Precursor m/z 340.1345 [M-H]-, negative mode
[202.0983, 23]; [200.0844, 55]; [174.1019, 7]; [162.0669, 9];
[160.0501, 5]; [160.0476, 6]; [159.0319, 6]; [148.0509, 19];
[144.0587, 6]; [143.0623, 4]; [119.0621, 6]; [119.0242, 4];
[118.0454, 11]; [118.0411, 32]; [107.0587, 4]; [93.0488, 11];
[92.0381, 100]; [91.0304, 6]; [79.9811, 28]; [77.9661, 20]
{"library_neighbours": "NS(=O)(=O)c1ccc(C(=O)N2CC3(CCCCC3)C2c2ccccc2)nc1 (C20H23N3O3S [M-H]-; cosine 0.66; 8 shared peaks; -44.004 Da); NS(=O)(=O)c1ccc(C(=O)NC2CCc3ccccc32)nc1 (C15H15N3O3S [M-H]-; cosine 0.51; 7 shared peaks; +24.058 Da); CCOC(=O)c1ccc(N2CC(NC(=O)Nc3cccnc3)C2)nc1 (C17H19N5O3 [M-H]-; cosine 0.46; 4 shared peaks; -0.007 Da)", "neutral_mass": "341.1409", "candidate_formulas": "C15H23N3O4S (+2.5 ppm), C17H21F2NO4 (-6.1 ppm), C17H24ClNO4 (+7.0 ppm), C19H15N7 (+8.5 ppm); 53 CHNOPSFCl formulas within 10 ppm", "formula": "C15H23N3O4S", "fragments": "92.0381 C5H4N2-; 79.9811 H2NO2S-; 77.9661 NO2S-", "rdbe": "6", "groups": "amide; methoxy; sulfonamide; pyridine; pyrrolidine", "smiles": "CCCC1(COC)CCCN1C(=O)c1ccnc(S(N)(=O)=O)c1", "instrument": "Bruker timsTOF Pro 2", "collision_energy": "60 eV", "ccs": "186.9"}
